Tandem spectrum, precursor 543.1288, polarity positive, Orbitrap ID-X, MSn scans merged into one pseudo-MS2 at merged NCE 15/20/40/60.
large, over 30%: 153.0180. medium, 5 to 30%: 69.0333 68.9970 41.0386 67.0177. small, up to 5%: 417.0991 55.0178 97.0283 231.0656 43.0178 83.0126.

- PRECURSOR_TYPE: [M+H]+
- Annotated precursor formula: C30H23O10+
- Loss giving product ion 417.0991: C6H6O3
- Which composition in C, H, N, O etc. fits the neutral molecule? C30H22O10
- Into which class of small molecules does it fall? Biflavonoids and polyflavonoids
- Does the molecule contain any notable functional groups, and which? ketone, phenol, benzene ring
- What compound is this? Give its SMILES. O=C1c2c(O)cc(O)cc2OC(c2ccc(O)cc2)C1C1C(=O)c2c(O)cc(O)cc2OC1c1ccc(O)cc1
- Family-level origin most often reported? Thymelaeaceae
